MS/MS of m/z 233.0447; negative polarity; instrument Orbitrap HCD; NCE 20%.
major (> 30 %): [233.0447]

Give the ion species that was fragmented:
[M-H]-
What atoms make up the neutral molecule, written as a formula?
C12H10O5
Rings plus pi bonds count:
8
